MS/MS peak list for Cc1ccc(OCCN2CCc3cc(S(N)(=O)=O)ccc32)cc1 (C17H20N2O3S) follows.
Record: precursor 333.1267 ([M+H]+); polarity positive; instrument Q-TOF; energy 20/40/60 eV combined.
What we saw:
strong (>30%): 144.081 145.089 225.070 333.127
medium (5-30%): 117.061 130.066 132.082 253.147
weak (<5%): 91.055 103.055 134.061 143.074 198.047 252.140 268.134
Collision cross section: 186.0
